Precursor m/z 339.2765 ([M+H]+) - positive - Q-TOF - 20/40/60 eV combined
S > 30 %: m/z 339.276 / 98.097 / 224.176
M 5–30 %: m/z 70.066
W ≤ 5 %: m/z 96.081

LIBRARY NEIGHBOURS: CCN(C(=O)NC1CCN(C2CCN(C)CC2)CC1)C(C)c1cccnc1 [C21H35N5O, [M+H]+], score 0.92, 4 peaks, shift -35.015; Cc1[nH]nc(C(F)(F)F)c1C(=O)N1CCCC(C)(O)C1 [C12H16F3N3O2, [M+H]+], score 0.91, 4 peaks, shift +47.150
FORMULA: C18H34N4O2
PRECURSOR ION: C18H35N4O2+
SMILES: CC1CN(C(=O)NC2CCN(C3CCN(C)CC3)CC2)CCCO1
NAME: 2-methyl-N-{1'-methyl-[1,4'-bipiperidin]-4-yl}-1,4-oxazepane-4-carboxamide
